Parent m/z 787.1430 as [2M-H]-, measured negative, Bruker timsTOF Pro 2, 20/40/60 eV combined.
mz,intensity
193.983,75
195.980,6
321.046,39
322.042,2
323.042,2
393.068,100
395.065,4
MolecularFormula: C18H19ClN2O4S
